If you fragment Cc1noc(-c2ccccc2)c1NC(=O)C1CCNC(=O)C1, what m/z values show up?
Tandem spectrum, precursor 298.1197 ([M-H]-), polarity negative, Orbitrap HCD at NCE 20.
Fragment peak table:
{"ms2": [[131.0368,0.12],[160.0398,0.18],[173.0712,1.00],[200.0583,0.28],[201.0661,0.17],[230.0813,0.12],[257.0923,0.09],[298.1188,0.51]]}
